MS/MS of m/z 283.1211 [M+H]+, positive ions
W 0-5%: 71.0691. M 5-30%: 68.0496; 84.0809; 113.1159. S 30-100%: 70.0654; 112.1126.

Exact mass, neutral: 282.1135
Based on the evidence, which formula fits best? C14H19ClN2O2
Propose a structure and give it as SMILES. CCCN1CCCC1C(=O)Nc1ccc(O)c(Cl)c1
MS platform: Bruker timsTOF Pro 2
Energy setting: 60 eV
CCS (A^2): 169.9
